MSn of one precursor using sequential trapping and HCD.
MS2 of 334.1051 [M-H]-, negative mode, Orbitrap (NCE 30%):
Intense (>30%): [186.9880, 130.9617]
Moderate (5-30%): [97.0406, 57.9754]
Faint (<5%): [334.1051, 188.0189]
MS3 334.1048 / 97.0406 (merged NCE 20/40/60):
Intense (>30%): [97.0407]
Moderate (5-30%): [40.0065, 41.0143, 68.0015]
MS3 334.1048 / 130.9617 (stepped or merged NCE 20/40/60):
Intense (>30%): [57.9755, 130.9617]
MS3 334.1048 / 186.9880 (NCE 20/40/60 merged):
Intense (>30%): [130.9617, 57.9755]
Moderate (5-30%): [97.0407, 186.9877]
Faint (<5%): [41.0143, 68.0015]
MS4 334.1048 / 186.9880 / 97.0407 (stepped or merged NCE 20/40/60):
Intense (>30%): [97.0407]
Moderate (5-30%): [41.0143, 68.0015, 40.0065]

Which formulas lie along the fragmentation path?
C16H20N3OS2-, minus C14H19O gives C2HN3S2-
C16H20N3OS2-, minus C11H15 gives C5H5N3OS2-
formula: C16H21N3OS2
smiles: CCC(=O)Nc1nnc(SCc2ccc(C(C)(C)C)cc2)s1
